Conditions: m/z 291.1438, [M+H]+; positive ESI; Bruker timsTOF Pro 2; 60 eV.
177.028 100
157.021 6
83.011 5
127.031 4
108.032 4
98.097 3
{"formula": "C12H17F3N4O", "fragments": "177.028 C6H4F3N2O+; 157.021 C6H3F2N2O+; 108.032 C5H4N2O+; 83.011 C2H2F3+", "name": "N-[(piperidin-3-yl)methyl]-1-(2,2,2-trifluoroethyl)-1H-pyrazole-3-carboxamide", "smiles": "O=C(NCC1CCCNC1)c1ccn(CC(F)(F)F)n1"}
